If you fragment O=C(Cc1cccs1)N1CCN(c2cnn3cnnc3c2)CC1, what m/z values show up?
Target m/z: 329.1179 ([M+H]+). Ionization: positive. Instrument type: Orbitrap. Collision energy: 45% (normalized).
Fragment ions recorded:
44.049	8	C2H6N+
70.065	26	C4H8N+
81.033	7	C5H5O+
97.010	76	C5H5S+
122.071	9
123.026	10
123.091	7
135.066	13
150.037	5	C8H8NS+
162.077	58	C7H8N5+
176.093	14	C8H10N5+
178.109	57	C8H12N5+
194.063	55	C10H12NOS+
205.119	61	C9H13N6+
208.090	8
329.117	100	C15H17N6OS+
